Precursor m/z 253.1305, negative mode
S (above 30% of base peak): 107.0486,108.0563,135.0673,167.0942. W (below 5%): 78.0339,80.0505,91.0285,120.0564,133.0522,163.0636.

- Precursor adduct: [M-H]-
- What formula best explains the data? C11H18N4O3
- Substructures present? amide; alcohol; methoxy; pyrrolidine
- Resolved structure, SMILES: COC1CN(C(=O)C(C)(C)O)CC1c1c[nH]nn1
- MS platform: Bruker timsTOF Pro 2
- Energy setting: 40 eV
- Collision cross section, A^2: 158.5
